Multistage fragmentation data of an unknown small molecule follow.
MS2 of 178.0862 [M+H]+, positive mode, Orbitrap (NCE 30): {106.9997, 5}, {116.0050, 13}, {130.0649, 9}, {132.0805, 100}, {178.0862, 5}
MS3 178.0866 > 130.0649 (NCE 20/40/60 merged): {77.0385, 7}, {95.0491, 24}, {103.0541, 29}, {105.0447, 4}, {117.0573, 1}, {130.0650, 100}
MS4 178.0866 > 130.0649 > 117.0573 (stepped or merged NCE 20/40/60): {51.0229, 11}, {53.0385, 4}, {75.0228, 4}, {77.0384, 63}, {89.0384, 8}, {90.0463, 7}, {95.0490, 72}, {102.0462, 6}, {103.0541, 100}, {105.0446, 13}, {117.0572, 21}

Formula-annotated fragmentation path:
C10H12NO2+ -(CH4O2)-> C9H8N+ -(CH)-> C8H7N+
formula: C10H11NO2
class: Tetrahydroisoquinolines
smiles: O=C(O)C1Cc2ccccc2CN1
